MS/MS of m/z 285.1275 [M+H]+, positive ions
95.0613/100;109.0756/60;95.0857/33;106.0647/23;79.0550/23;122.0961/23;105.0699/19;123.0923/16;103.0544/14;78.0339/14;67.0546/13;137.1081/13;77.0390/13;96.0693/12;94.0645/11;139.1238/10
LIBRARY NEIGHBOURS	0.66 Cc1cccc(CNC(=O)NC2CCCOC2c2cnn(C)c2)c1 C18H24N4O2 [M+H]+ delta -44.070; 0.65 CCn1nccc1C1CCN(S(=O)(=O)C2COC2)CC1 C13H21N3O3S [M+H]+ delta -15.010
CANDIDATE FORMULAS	C13H17F5O (+0.9 ppm), C13H20N2O3S (+2.7 ppm), C10H19ClF2N4O (-4.7 ppm), C10H18F2N2O5 (+6.5 ppm); 29 CHNOPSFCl formulas within 10 ppm
FORMULA	C13H20N2O3S
FRAGMENTS	123.0923 C7H11N2+; 109.0756 C6H9N2+; 95.0857 C7H11+; 95.0613 C5H7N2+; 79.0550 C6H7+
SMILES	CC1CCCC(c2noc(CS(=O)(=O)C3CC3)n2)C1
INSTRUMENT	Bruker timsTOF Pro 2
COLLISION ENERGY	60 eV
CCS	167.2
